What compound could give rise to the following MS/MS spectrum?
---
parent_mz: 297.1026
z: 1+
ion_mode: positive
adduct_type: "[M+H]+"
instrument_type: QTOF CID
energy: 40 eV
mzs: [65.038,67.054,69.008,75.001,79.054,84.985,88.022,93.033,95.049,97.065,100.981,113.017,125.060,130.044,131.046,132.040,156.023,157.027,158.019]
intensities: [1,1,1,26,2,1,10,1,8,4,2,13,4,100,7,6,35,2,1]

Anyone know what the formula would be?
C12H16N4O3S
Please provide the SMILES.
CCc1nnc(NC(=O)NC(COC)c2ccco2)s1
